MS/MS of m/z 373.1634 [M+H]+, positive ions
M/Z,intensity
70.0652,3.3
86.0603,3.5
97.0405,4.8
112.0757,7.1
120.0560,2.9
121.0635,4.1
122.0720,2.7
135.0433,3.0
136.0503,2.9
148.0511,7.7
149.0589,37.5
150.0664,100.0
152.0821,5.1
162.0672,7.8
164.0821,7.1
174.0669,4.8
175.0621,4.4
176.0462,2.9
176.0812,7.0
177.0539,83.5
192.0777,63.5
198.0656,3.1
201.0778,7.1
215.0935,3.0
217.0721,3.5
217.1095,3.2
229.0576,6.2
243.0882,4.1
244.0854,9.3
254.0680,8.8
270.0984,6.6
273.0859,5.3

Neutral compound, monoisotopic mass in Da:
372.1546
Formulas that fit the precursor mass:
C16H28Cl2F2N2O (+3.9 ppm), C17H20N6O4 (+4.1 ppm), C12H18F2N10O2 (-5.7 ppm), C19H29FO2S2 (-8.5 ppm); 92 CHNOPSFCl formulas within 10 ppm
Deduce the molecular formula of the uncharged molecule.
C17H20N6O4
Key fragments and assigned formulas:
254.0680 C12H8N5O2+; 192.0777 C9H10N3O2+; 162.0672 C8H8N3O+; 150.0664 C7H8N3O+; 148.0511 C7H6N3O+
Structure, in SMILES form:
COc1ccc(NC(=O)c2cc(O)ncn2)c(N2CCN(C(C)=O)CC2)n1
Instrument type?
Bruker timsTOF Pro 2
CE:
60 eV
